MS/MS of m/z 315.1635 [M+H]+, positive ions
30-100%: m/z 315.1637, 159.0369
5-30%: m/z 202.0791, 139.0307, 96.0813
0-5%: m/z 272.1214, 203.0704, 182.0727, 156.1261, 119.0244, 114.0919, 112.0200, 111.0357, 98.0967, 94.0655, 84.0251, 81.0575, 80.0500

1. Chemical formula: C14H20F2N4O2
2. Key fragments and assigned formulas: 202.0791 C8H10F2N3O+, 159.0369 C6H5F2N2O+, 139.0307 C6H4FN2O+, 119.0244 C6H3N2O+, 96.0813 C6H10N+
3. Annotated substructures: amide, tertiary amine, piperidine, morpholine, pyrazole
4. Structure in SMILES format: c1(C(=O)N2CCOC3CCN(C)CC32)ccnn1CC(F)F
5. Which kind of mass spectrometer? Bruker timsTOF Pro 2
6. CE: stepped 20/40/60 eV
7. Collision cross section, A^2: 171.5
